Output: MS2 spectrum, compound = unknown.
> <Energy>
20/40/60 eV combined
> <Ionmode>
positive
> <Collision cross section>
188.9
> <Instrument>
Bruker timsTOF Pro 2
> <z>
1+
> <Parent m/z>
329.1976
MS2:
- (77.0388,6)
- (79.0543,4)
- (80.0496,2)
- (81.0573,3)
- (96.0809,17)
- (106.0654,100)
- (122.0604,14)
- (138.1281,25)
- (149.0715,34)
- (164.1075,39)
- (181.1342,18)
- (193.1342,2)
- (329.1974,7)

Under [M+H]+, neutral M equals 329.1976 - 1.0073 = 328.1903 Da.
Neutral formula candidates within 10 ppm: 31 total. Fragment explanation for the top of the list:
C18H24N4O2 +1.2 ppm, 100%
C15H25FN4O3 -2.3 ppm, 100%
C16H29N2O3P -3.8 ppm, 100%
Tie-break: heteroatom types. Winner C18H24N4O2 (+1.2 ppm, RDBE 9); runner-up C15H25FN4O3 needs more element kinds.
Explaining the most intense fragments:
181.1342 C10H17N2O+, loss of C8H8N2O
164.1075 C10H14NO+, loss of C8H11N3O
149.0715 C8H9N2O+, loss of C10H16N2O
138.1281 C9H16N+, loss of C9H9N3O2
106.0654 C7H8N+, loss of C11H17N3O2
Solution: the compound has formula C18H24N4O2 and SMILES c1(CNC(=O)c2cc(C)n(C(C)C)c2C)ccc(NC(N)=O)cc1.
